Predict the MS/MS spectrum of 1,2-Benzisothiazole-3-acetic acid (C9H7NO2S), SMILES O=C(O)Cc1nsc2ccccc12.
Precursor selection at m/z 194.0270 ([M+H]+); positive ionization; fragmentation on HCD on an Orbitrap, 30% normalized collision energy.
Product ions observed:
121.010: 11, 148.021: 100 C8H6NS+, 166.032: 27 C8H8NOS+
